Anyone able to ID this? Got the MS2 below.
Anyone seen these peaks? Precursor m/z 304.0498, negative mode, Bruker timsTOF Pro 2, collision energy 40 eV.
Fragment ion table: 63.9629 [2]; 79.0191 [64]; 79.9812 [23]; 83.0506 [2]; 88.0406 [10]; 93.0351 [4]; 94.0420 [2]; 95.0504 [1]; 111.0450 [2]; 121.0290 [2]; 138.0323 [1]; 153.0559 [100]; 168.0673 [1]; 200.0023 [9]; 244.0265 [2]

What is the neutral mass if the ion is [M-H]-? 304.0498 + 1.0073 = 305.0571 Da.
Elemental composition C11H15NO7S (+0.5 ppm, RDBE 5), picked from 62 formulas within 10 ppm.
Fragments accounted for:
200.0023 C7H6NO4S-, loss of C4H8O3
153.0559 C8H9O3-, loss of C3H5NO4S
93.0351 C6H5O-, loss of C5H9NO6S
88.0406 C3H6NO2-, loss of C8H8O5S
79.9812 H2NO2S-, loss of C11H12O5
Spectrum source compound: COC(=O)c1c(C)oc(C)c1S(=O)(=O)NC(C)C(=O)O, C11H15NO7S.
